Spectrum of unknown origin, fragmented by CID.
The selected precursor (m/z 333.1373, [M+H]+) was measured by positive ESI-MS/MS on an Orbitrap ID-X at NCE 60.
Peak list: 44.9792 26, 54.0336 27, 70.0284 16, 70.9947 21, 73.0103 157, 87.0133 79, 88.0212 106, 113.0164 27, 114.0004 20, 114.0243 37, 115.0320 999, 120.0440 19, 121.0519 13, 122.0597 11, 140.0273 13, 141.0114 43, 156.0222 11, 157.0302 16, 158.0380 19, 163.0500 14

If [M+H]+ is correct, the neutral compound is 333.1373 - 1.0073 = 332.1300 Da.
A 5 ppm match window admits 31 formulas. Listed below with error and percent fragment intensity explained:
C11H21ClN8S +0.5 ppm, 92%
C11H20F4N4OS +1.9 ppm, 93%
C16H20N4O2S -2.0 ppm, 100%
C9H17FN10OS +2.6 ppm, 99%
Result: C16H20N4O2S (-2.0 ppm, RDBE 9). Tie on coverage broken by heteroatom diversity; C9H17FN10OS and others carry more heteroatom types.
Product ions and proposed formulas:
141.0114 C5H5N2OS+, loss of C11H16N2O
115.0320 C4H7N2S+, loss of C12H14N2O2
114.0243 C4H6N2S+, loss of C12H15N2O2
Annotation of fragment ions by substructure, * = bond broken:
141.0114 *C(=O)c1sc(N)nc1C
115.0320 *c1sc(N)nc1C
114.0243 *c1sc(N)nc1C
With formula C16H20N4O2S, the structure that explains the spectrum is CCCCOc1ccc(C=NNC(=O)c2sc(N)nc2C)cc1.
